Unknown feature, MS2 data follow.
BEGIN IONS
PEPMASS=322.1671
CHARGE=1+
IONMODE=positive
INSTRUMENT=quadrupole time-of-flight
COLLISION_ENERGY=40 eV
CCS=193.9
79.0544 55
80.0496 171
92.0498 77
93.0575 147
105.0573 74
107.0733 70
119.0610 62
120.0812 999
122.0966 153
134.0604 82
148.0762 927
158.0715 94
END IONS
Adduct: [M+H]+
Formula: C18H19N5O
Smiles: O=C(Nc1cnn(Cc2ccncc2)c1)c1cccc(N(C)C)c1
